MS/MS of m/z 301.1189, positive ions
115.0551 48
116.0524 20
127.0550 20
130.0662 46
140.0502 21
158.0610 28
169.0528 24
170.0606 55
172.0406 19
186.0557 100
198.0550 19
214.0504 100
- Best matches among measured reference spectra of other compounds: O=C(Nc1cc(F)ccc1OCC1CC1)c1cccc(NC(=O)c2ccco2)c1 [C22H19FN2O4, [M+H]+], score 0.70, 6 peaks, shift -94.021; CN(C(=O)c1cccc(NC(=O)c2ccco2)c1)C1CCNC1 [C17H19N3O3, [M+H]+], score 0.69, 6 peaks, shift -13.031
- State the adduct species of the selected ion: [M+H-CH3OH]+
- Formula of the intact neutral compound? C17H20N2O5
- Annotate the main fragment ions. 214.0504 C12H8NO3+; 186.0557 C11H8NO2+; 170.0606 C11H8NO+; 158.0610 C10H8NO+; 130.0662 C9H8N+
- Neutral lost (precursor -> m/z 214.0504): C4H9NO
- SMILES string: CCNC(=O)COc1cccc(NC(=O)c2ccc(COC)o2)c1
- Which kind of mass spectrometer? Bruker timsTOF Pro 2
- Collision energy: 60 eV
- CCS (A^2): 171.5
